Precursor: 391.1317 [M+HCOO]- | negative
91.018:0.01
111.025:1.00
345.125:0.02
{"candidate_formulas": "C20H23ClO3 (-0.2 ppm), C12H25Cl2FN4O2 (-1.0 ppm), C18H19FN2O4 (+1.8 ppm), C16H27ClN2S2 (+8.9 ppm), C14H15FN8O2 (+9.5 ppm); 79 CHNOPSFCl formulas within 10 ppm", "formula": "C18H19FN2O4", "smiles": "O=C(NCCOc1cccc(F)c1)C1CC(=O)N(Cc2ccco2)C1", "name": "N-[2-(3-fluorophenoxy)ethyl]-1-[(furan-2-yl)methyl]-5-oxopyrrolidine-3-carboxamide", "instrument": "Bruker timsTOF Pro 2", "collision_energy": "20 eV", "ccs": "195.6"}
